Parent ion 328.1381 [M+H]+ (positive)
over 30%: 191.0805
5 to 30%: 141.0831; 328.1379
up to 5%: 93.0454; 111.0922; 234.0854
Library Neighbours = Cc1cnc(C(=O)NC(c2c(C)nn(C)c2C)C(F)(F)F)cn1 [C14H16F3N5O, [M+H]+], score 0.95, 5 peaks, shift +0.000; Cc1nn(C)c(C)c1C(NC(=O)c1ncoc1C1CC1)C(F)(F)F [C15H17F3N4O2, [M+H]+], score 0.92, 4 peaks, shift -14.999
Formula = C14H16F3N5O
Smiles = Cc1nccnc1C(=O)NC(c1c(C)nn(C)c1C)C(F)(F)F
Instrument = Bruker timsTOF Pro 2
Collision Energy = stepped 20/40/60 eV
Ccs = 173.8
